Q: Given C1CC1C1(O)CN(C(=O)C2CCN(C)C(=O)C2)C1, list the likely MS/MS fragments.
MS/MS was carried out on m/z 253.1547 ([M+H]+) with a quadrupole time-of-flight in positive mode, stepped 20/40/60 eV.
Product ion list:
77.038 2 (C6H5+) / 79.054 4 (C6H7+) / 80.050 6 (C5H6N+) / 81.057 6 (C5H7N+) / 84.081 7 (C5H10N+) / 94.065 11 (C6H8N+) /
96.044 3 (C5H6NO+) / 96.081 37 (C6H10N+) / 112.076 29 (C6H10NO+) / 114.092 8 (C6H12NO+) / 122.061 7 (C7H8NO+) / 140.071 100 (C7H10NO2+) /
235.145 35 (C13H19N2O2+) / 253.156 37 (C13H21N2O3+)
